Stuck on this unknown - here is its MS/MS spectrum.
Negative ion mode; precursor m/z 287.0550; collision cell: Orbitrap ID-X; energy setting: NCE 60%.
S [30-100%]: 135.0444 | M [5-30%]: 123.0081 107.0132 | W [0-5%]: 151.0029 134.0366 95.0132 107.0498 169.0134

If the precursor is [M-H]-, then M = 287.0550 + 1.0073 = 288.0623 Da.
Entry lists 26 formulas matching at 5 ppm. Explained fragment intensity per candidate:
C9H13N4O5P -0.3 ppm, 100%
C8H9FN6O5 +1.5 ppm, 100%
C15H12O6 -3.9 ppm, 100%
Equal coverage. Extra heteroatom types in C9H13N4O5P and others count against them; C15H12O6 stands (-3.9 ppm, RDBE 10).
Fragment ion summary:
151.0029 C7H3O4-, loss of C8H8O2
135.0444 C8H7O2-, loss of C7H4O4
134.0366 C8H6O2-, loss of C7H5O4
123.0081 C6H3O3-, loss of C9H8O3
107.0132 C6H3O2-, loss of C9H8O4
It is Isookanin, C15H12O6; SMILES string c1(O)ccc(C2CC(=O)c3ccc(O)c(O)c3O2)cc1O.
Caveat: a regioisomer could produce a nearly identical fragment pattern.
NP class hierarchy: Shikimates and Phenylpropanoids; Flavonoids
